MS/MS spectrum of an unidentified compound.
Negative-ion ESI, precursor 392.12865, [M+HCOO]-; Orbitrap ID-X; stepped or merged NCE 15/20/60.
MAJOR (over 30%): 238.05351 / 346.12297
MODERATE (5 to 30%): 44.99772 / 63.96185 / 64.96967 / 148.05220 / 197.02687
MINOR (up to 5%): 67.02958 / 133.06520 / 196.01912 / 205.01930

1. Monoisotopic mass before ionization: 347.1304
2. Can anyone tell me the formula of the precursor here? C18H22N3O5S-
3. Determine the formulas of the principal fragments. 346.12297 C17H20N3O3S-; 238.05351 C11H12NO3S-; 197.02687 C9H9O3S-
4. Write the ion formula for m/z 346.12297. C17H20N3O3S-
5. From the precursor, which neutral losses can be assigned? CH2O2 (formic acid from the adduct) to 346.12297
6. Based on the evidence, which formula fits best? C17H21N3O3S
7. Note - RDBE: 9
8. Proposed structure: CC1Cc2cc(S(=O)(=O)NC3CC(Cn4cccn4)C3)ccc2O1
